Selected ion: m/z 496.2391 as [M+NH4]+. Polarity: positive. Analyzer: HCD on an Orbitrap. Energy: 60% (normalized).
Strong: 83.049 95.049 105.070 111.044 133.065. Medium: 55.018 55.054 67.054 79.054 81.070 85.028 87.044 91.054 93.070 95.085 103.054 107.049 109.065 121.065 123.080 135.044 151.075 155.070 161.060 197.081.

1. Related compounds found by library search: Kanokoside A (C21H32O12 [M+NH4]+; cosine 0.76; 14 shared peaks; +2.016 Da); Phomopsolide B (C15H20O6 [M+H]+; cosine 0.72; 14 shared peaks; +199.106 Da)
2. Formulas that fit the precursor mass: C21H34O12 (+0.5 ppm), C21H39ClF3O2PS (+0.8 ppm), C18H29ClF6N6 (+1.3 ppm), C18H34F4N4O2S2 (-1.4 ppm); 127 CHNOPSFCl formulas within 5 ppm
3. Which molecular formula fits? C21H34O12
4. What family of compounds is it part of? Lipids and lipid-like molecules > Prenol lipids > Terpene glycosides
5. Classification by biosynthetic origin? Terpenoids; Monoterpenoids
6. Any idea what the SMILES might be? CC(C)CC(=O)OC1OC=C(COC2OC(CO)C(O)C(O)C2O)C2CC(O)C(O)(CO)C12
7. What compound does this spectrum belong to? Kanokoside B
